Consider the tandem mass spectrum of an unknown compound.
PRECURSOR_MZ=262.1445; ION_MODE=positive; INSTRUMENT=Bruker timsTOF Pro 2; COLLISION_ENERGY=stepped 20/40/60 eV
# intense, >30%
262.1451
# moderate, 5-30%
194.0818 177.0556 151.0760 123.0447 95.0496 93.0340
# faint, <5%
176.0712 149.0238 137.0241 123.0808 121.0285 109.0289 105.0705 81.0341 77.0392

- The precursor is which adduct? [M+H]+
- Give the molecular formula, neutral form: C15H19NO3
- Assigned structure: O=C(NC1CCCC1)c1ccc2c(c1)OCCCO2
